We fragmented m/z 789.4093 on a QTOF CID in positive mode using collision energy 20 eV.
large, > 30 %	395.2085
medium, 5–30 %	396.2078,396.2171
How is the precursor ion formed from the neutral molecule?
[2M+H]+
Formula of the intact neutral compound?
C22H26N4O3
Which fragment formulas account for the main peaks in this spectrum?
395.2085 C22H27N4O3+
